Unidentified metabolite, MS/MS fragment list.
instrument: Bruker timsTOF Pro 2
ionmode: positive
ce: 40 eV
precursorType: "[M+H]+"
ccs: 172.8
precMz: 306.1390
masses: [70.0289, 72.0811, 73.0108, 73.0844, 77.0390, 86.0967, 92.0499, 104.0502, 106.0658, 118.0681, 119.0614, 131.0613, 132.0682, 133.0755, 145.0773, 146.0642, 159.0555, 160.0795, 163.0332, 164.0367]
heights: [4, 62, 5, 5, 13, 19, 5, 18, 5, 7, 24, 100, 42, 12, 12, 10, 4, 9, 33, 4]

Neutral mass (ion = [M+H]+): 306.1390 - 1.0073 = 305.1317 Da.
27 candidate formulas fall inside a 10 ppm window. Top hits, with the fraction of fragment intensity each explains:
C14H19N5OS +2.3 ppm, 98%
C16H20ClN3O +7.3 ppm, 90%
C16H17F2N3O -7.4 ppm, 88%
Anyone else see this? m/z 146.0642 fits C6H12NOS+ from C14H19N5OS but nothing from C16H20ClN3O.
Best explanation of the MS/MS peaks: C14H19N5OS (+2.3 ppm, RDBE 8).
Interpretation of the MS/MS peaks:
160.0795 C7H14NOS+, loss of C7H6N4
146.0642 C6H12NOS+, loss of C8H8N4
118.0681 C5H12NS+, loss of C9H8N4O
86.0967 C5H12N+, loss of C9H8N4OS
77.0390 C6H5+, loss of C8H15N5OS; phenyl
73.0108 C3H5S+, loss of C11H15N5O
72.0811 C4H10N+, loss of C10H10N4OS
It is 2-{[(1-phenyl-1H-1,2,3,4-tetrazol-5-yl)methyl]sulfanyl}-N-propylpropanamide, C14H19N5OS; SMILES string CCCNC(=O)C(C)SCc1nnnn1-c1ccccc1.
